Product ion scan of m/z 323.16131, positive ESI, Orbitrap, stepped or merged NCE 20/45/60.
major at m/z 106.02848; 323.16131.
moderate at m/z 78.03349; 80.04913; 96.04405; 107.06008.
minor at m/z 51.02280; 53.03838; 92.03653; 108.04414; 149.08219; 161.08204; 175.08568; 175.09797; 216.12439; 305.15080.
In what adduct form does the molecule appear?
[M+H]+
Identify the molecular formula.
C17H18N6O
What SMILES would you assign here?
Cc1cccc2nnc(N3CCN(C(=O)c4cccnc4)CC3)n12
Proper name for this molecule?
1-{5-METHYL-[1,2,4]TRIAZOLO[4,3-A]PYRIDIN-3-YL}-4-(PYRIDINE-3-CARBONYL)PIPERAZINE
